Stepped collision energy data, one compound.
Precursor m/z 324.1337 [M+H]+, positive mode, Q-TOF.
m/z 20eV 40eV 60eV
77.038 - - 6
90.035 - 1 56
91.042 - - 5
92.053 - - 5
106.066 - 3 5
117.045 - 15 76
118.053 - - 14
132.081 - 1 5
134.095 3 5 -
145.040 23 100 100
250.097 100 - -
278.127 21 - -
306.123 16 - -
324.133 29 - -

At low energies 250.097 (C15H12N3O+) dominates the spectrum; 145.040 (C8H5N2O+) does so at high energies.
Note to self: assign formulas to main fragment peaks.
306.123 C18H16N3O2+; 278.127 C17H16N3O+; 250.097 C15H12N3O+; 145.040 C8H5N2O+; 118.053 C7H6N2+; 117.045 C7H5N2+; 90.035 C6H4N+
Determine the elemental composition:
C18H17N3O3
Molecular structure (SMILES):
CC(Cc1ccc(NC(=O)c2ccc3[nH]ncc3c2)cc1)C(=O)O
